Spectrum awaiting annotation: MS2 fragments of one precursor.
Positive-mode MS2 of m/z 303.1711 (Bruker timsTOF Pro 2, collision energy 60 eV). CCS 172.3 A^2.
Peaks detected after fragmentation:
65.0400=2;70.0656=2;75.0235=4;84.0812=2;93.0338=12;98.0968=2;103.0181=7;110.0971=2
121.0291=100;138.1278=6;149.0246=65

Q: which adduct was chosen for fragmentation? [M+H]+. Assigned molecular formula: C17H22N2O3. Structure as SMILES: CC1C(N2CCCC2)CCN1C(=O)c1cccc(C(=O)O)c1. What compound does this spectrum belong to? 3-{2'-methyl-[1,3'-bipyrrolidine]-1'-carbonyl}benzoic acid.
